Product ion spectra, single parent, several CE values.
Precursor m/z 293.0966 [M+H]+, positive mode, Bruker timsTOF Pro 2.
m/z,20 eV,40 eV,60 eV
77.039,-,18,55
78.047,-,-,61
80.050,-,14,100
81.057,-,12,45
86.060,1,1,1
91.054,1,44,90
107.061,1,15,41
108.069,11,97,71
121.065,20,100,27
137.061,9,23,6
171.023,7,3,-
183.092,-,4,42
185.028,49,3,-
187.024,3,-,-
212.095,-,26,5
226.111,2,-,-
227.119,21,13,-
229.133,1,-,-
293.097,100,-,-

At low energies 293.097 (C14H17N2O3S+) dominates the spectrum; 80.050 (C5H6N+) does so at high energies.
{"fragments": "185.028 C8H9O3S+, 121.065 C8H9O+, 108.069 C6H8N2+, 107.061 C6H7N2+, 91.054 C7H7+, 80.050 C5H6N+, 78.047 C6H6+, 77.039 C6H5+", "formula": "C14H16N2O3S", "smiles": "COc1ccc(S(=O)(=O)Nc2ncccc2C)c(C)c1"}
